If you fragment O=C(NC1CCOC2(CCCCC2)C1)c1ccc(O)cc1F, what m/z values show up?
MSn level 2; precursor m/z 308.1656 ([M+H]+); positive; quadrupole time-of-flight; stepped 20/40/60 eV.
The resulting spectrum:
S, >30% at m/z 139.0194,156.0461,212.0730,308.1662.
M, 5-30% at m/z 79.0552,83.0300,93.0709,107.0867,135.1179,153.1278.
W, <5% at m/z 74.0608,77.0394,81.0700,91.0550,109.1026,111.0244,113.0399,290.1560.
CCS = 171.5
